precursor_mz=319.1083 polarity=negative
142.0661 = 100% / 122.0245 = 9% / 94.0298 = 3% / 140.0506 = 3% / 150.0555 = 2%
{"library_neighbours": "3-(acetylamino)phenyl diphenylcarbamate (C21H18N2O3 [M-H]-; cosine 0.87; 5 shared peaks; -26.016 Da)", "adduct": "[M-H]-", "formula": "C19H16N2O3", "groups": "urea; benzene ring", "smiles": "O=C(Nc1ccc2c(c1)OCCO2)Nc1cccc2ccccc12", "name": "N-(2,3-dihydro-1,4-benzodioxin-6-yl)-N'-(1-naphthyl)urea", "instrument": "Orbitrap ID-X, MSn scans merged into one pseudo-MS2", "collision_energy": "stepped or merged NCE 15/20/40/60"}
